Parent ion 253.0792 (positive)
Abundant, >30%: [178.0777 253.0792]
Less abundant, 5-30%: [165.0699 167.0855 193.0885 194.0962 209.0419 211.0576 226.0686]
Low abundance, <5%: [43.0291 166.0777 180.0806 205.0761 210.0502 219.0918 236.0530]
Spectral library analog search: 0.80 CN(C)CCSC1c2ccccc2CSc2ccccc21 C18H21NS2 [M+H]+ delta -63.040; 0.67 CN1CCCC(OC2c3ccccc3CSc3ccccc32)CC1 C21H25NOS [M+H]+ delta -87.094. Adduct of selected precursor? [M+H]+. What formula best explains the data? C15H12N2S. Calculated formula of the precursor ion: C15H13N2S+. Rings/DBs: 11. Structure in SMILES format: c1ccc(-c2ccc(-c3csc(N)n3)cc2)cc1. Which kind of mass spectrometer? Orbitrap ID-X. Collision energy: 45% (normalized).
